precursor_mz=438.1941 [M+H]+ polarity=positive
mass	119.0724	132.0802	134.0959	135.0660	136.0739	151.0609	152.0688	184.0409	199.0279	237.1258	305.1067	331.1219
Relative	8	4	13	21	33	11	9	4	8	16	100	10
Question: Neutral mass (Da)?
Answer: 437.1885
Question: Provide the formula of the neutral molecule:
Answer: C23H27N5O2S
Question: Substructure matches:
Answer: sulfone, aniline nitrogen, benzene ring, piperazine, pyrimidine
Question: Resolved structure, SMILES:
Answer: Cc1cccc(N2CCN(c3ncc(S(=O)(=O)c4ccc(C)c(C)c4)c(N)n3)CC2)c1
Question: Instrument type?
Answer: Orbitrap ID-X
Question: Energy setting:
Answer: 60% (normalized)
